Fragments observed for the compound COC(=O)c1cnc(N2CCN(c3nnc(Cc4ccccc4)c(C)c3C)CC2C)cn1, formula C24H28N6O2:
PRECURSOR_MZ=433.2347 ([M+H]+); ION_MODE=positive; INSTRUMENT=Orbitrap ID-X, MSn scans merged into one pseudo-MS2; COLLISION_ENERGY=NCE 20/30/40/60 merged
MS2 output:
dominant (>30%) at m/z 401.2085 / 433.2348.
intermediate (5-30%) at m/z 91.0540 / 238.1342 / 240.1496 / 254.1652 / 280.1813.
minor (<5%) at m/z 84.0805 / 93.0444 / 166.0608 / 180.0767 / 224.1184 / 239.1292 / 290.1409 / 373.2129.
